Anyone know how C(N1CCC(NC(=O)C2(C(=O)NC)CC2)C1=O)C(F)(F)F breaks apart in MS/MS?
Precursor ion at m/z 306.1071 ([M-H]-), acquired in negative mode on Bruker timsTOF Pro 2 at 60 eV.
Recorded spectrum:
- ABUNDANT (> 30 %): 83.0510 110.0618 122.0245
- LESS ABUNDANT (5–30 %): 68.9959 123.0322 138.0556
- LOW ABUNDANCE (≤ 5 %): 84.0456 91.0300 94.0311 97.0402 98.0609 136.0406
